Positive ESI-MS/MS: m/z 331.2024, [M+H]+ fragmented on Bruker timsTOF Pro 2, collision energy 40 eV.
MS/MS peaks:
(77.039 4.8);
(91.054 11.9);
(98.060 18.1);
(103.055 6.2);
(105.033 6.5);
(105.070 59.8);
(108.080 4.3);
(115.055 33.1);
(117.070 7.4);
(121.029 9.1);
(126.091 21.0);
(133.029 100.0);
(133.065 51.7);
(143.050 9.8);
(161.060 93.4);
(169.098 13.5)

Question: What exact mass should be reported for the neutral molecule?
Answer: 330.1943
Question: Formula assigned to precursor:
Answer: C19H27N2O3+
Question: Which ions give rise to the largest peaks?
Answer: 161.060 C10H9O2+, 133.029 C8H5O2+, 105.070 C8H9+
Question: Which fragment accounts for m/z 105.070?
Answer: C8H9+
Question: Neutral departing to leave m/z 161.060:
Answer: C9H18N2O
Question: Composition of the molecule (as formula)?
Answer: C19H26N2O3
Question: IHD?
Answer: 8
Question: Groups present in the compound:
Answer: amide, alcohol, tertiary amine, benzene ring, piperidine, pyrrolidine
Question: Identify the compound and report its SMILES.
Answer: C=CCOc1ccccc1C(=O)N1CCC(N2CCC(O)C2)CC1
